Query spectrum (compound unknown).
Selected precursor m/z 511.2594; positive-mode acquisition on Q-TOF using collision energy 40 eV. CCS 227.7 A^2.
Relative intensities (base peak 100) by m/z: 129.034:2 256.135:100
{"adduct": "[2M+H]+", "precursor_ion": "C32H35N2O4+", "fragments": "256.135 C16H18NO2+", "formula": "C16H17NO2", "rdbe": "9", "smiles": "C#Cc1ccc(C(=O)N2C3CCC2CC(O)C3)cc1"}
